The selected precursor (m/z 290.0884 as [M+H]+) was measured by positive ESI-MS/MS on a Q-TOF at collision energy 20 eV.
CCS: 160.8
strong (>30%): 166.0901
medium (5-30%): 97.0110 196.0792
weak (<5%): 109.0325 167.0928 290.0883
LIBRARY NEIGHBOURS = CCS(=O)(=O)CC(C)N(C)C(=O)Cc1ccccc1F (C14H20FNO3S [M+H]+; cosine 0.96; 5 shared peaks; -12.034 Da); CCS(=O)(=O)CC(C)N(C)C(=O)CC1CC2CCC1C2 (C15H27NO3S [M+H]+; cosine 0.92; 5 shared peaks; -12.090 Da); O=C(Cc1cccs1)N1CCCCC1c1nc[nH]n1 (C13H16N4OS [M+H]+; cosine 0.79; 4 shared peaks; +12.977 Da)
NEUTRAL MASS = 289.0806
FORMULA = C12H19NO3S2
FRAGMENTS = 196.0792 C10H14NOS+, 166.0901 C6H16NO2S+, 97.0110 C5H5S+
SMILES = CCS(=O)(=O)CC(C)N(C)C(=O)Cc1cccs1
